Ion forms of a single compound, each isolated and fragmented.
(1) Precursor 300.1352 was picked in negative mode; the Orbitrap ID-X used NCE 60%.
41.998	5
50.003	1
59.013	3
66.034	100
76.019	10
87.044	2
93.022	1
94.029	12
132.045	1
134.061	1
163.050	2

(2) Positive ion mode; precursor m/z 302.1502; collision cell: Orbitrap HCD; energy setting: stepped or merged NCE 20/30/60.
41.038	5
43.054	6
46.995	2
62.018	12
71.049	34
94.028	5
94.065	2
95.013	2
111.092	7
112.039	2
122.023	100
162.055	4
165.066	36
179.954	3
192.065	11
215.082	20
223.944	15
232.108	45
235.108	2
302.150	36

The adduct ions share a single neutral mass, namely 301.1425 from 300.1352 as [M-H]-, 301.1429 from 302.1502 as [M+H]+.
Q: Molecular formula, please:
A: C16H19N3O3
Q: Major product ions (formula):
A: from the [M+H]+ precursor, 232.108 C12H14N3O2+; 215.082 C12H11N2O2+; 165.066 C8H9N2O2+; 122.023 C6H4NO2+; 71.049 C4H7O+
Q: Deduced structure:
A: O=C(NCCn1cccc1)c1ccc(OC2CCOC2)nc1
